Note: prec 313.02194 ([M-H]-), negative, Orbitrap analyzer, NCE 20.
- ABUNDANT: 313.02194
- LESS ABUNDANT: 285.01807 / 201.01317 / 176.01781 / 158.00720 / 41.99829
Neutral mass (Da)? 314.0281. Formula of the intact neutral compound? C16H11ClN2OS. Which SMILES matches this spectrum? O=C(NN=Cc1cccc(Cl)c1)c1csc2ccccc12.
